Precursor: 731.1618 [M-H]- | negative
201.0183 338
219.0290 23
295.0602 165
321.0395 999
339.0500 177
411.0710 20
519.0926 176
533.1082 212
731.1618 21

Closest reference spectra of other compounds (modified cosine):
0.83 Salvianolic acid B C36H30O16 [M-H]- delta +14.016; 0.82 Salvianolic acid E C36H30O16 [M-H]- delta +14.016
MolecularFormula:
C37H32O16
Key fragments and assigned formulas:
533.1082 C28H21O11-, 519.0926 C27H19O11-, 339.0500 C18H11O7-, 321.0395 C18H9O6-, 201.0183 C11H5O4-
Putative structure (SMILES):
COC(=O)C(Cc1ccc(O)c(O)c1)OC(=O)C=Cc1ccc(O)c2c1C(C(=O)OC(Cc1ccc(O)c(O)c1)C(=O)O)C(c1ccc(O)c(O)c1)O2
Compound:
9'-Methyl lithospermate B
Which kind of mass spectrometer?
Orbitrap ID-X
Which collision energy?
20% (normalized)
